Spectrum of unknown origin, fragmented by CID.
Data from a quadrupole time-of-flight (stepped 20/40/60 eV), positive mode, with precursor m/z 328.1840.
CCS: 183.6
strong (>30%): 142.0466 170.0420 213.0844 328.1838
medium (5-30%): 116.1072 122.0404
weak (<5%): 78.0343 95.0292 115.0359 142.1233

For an [M+H]+ ion, the uncharged species has mass 328.1840 - 1.0073 = 327.1767 Da.
Mass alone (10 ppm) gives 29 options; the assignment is C16H23F2N3O2, error +2.7 ppm, RDBE 6.
The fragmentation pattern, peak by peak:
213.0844 C10H11F2N2O+, loss of C6H13NO
170.0420 C8H6F2NO+, loss of C8H18N2O
142.0466 C7H6F2N+, loss of C9H18N2O2
122.0404 C7H5FN+, loss of C9H19FN2O2
116.1072 C6H14NO+, loss of C10H10F2N2O
78.0343 C5H4N+, loss of C11H20F2N2O2
It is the C16H23F2N3O2 compound drawn as CCC1CN(CCNC(=O)c2ccc(C(C)(F)F)nc2)CCO1.
